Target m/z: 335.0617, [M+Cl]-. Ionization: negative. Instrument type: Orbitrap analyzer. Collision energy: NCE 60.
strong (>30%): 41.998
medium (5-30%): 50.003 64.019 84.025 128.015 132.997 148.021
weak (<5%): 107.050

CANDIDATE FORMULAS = C13H14F2N2O4 (+0.5 ppm), C18H17ClO2 (+2.0 ppm), C8H15ClF2N6O2 (+3.3 ppm), C10H15F3N2O5 (-3.4 ppm), C16H13FN2O3 (+4.3 ppm); 25 CHNOPSFCl formulas within 5 ppm
FORMULA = C13H14F2N2O4
FRAGMENTS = 148.021 C5H4F2NO2-; 128.015 C5H3FNO2-; 84.025 C4H3FN-; 50.003 C3N-; 41.998 CNO-
RDBE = 7
SMILES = NC(=O)C(F)(F)C1(O)CN(C(=O)OCc2ccccc2)C1
